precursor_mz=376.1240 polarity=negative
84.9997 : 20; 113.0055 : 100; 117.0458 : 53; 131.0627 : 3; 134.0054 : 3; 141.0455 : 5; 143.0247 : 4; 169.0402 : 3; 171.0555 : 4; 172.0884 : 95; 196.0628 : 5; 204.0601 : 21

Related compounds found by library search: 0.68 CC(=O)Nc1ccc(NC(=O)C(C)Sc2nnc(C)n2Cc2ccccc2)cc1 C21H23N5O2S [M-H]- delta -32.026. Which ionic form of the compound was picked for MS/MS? [M-H]-. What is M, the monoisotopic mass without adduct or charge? 377.1310. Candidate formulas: C20H19N5OS (+0.7 ppm), C15H14F3N9 (-3.0 ppm), C13H22F3NO8 (+4.0 ppm), C11H19N7O8 (+4.7 ppm); 99 CHNOPSFCl formulas within 10 ppm. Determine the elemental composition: C20H19N5OS. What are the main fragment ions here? 204.0601 C10H10N3S-, 172.0884 C10H10N3-, 141.0455 C9H5N2-, 117.0458 C7H5N2-, 84.9997 C3H3NS-. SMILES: Cc1nnc(SC(C)C(=O)Nc2cccc(C#N)c2)n1Cc1ccccc1. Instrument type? Bruker timsTOF Pro 2. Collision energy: 60 eV. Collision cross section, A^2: 189.5.
